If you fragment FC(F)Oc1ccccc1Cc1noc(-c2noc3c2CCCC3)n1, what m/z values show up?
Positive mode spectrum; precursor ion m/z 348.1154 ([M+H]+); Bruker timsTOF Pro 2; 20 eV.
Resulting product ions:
moz = { 150.056, 157.046, 159.056, 177.067, 328.110 };
height = { 55, 5, 11, 4, 100 };
annotation = ["", "C8H7F2O+", "", "", "C17H15FN3O3+"]
Ion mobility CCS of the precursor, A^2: 176.7
